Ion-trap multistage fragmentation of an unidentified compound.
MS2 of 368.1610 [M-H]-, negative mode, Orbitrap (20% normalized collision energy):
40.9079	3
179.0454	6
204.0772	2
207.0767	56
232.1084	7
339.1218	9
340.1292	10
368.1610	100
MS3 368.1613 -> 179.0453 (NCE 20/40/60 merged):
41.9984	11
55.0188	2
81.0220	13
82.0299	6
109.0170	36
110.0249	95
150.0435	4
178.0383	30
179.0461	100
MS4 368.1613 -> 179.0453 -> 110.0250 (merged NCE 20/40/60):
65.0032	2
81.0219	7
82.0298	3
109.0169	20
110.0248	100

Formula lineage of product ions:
C20H22N3O4- -(C12H15NO)-> C8H7N2O3- -(C3H3NO)-> C5H4NO2-
FORMULA	C20H23N3O4
SMILES	CCOc1cn2c(cc1=O)C(=O)N(CCNC(=O)c1ccccc1C)CC2
